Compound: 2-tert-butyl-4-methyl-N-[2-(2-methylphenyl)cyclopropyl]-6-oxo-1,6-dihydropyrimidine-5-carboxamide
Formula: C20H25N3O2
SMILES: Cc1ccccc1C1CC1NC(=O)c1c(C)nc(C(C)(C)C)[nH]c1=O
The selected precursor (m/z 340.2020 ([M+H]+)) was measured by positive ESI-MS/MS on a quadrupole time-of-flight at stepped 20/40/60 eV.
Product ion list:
84.081:12 91.055:8[C7H7+] 105.070:3[C8H9+] 110.024:10 115.055:2[C9H7+] 116.062:5[C9H8+] 125.108:10[C7H13N2+] 129.070:2[C10H9+] 131.086:19[C10H11+] 148.113:20[C10H14N+] 192.114:6[C10H14N3O+] 193.098:100[C10H13N2O2+] 210.125:6[C10H16N3O2+] 222.124:4[C11H16N3O2+] 322.191:7[C20H24N3O+] 340.202:31[C20H26N3O2+]
